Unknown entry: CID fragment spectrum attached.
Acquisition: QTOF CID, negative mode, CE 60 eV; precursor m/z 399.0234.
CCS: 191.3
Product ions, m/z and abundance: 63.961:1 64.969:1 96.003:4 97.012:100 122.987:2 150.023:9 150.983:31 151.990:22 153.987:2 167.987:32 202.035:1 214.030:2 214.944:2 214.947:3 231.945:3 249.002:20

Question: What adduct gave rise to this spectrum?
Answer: [M-H]-
Question: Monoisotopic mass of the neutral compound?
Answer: 400.0318
Question: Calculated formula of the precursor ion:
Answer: C16H16ClN2O4S2-
Question: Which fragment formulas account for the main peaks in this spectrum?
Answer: 151.990 C7H3ClNO-, 150.023 C4H8NO3S-, 97.012 C5H5S-
Question: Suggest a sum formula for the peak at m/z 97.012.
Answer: C5H5S-
Question: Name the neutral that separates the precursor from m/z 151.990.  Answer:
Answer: C9H13NO3S2
Question: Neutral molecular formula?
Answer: C16H17ClN2O4S2
Question: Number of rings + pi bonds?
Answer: 9
Question: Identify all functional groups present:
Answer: amide, sulfonamide, benzene ring, morpholine, thiophene, aryl chloride
Question: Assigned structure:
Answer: Cc1ccc(C(=O)Nc2ccc(Cl)c(S(=O)(=O)N3CCOCC3)c2)s1
Question: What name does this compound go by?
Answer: N-[4-chloro-3-(morpholine-4-sulfonyl)phenyl]-5-methylthiophene-2-carboxamide
